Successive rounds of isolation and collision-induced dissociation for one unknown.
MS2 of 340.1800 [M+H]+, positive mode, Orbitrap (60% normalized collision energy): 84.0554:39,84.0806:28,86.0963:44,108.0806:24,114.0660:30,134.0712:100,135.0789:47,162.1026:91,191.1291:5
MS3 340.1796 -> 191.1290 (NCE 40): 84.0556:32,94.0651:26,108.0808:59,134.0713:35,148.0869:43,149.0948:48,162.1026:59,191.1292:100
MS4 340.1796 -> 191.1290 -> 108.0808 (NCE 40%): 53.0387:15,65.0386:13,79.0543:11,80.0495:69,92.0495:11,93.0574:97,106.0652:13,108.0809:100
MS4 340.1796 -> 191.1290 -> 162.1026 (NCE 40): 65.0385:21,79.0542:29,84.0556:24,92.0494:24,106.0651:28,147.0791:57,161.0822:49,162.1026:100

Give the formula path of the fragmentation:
C15H26N5O2S+ -(C5H11NO2S)-> C10H15N4+ -(C3H5N3)-> C7H10N+
C15H26N5O2S+ -(C5H11NO2S)-> C10H15N4+ -(CH3N)-> C9H12N3+
formula: C15H25N5O2S
smiles: N1(S(=O)(=O)N2CCCCC2)CC(c2n[nH]c(C)n2)C(C2CC2)C1
